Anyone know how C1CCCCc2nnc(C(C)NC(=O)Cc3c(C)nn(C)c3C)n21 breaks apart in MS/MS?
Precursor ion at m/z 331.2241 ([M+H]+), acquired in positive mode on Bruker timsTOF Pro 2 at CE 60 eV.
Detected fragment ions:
mz,intensity,formula
82.0399,3,C3H4N3+
82.0652,4,
83.0477,6,
96.0555,22,C4H6N3+
108.0557,9,C5H6N3+
109.0635,15,
122.0717,21,C6H8N3+
123.0920,100,C7H11N2+
138.1029,48,C7H12N3+
151.0869,6,C8H11N2O+
164.1186,15,C9H14N3+
